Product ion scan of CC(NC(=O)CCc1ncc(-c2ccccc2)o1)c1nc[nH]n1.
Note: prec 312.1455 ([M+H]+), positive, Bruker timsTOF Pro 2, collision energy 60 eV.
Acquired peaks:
Abundant (above 30% of base peak): m/z 103.0544
Less abundant (5-30%): m/z 77.0386	96.0557	105.0337	115.0541	117.0701	158.0604
Low abundance (below 5%): m/z 91.0539
